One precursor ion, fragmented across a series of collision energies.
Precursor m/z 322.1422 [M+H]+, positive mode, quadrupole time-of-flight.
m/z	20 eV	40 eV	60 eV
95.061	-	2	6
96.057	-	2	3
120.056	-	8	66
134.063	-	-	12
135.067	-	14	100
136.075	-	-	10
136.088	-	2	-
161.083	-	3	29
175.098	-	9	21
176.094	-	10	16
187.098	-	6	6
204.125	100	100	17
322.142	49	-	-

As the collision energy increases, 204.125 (C10H14N5+) gives way to 135.067 (C6H7N4+) as the dominant ion.
What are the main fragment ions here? 204.125 C10H14N5+; 176.094 C8H10N5+; 175.098 C9H11N4+; 161.083 C8H9N4+; 135.067 C6H7N4+; 120.056 C6H6N3+
Best-fit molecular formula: C16H15N7O
Best-matching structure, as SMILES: N#Cc1c[nH]c(C(=O)N2CCC(Nc3ccc4nccn4n3)C2)c1
